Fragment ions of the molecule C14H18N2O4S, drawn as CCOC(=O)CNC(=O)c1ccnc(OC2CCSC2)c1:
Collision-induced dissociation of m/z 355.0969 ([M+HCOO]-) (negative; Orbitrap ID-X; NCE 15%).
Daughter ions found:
44.9978 29
263.0493 6
309.0912 100
